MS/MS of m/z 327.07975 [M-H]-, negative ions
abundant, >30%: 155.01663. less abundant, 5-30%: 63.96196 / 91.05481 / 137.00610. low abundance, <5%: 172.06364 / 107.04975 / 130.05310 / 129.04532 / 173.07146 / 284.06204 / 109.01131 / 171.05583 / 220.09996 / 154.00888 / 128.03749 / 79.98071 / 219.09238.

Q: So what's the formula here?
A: C17H16N2O3S
Q: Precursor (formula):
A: C17H15N2O3S-
Q: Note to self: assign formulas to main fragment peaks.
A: 172.06364 C10H8N2O-; 155.01663 C7H7O2S-; 137.00610 C7H5OS-; 91.05481 C7H7-; 63.96196 O2S-
Q: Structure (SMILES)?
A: Cc1ncc(-c2ccc(NS(=O)(=O)c3ccccc3C)cc2)o1
Q: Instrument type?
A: Orbitrap ID-X
Q: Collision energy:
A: NCE 60%
